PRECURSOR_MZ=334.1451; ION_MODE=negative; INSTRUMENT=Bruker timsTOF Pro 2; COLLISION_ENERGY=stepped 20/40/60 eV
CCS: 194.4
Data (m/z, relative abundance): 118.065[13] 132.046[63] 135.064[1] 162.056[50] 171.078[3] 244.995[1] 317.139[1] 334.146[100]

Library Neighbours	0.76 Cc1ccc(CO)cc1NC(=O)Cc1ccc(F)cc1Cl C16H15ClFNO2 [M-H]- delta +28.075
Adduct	[M-H]-
Formula	C21H21NO3
Smiles	CCc1ccc(-c2ccc(C(=O)Nc3cc(CO)ccc3C)o2)cc1
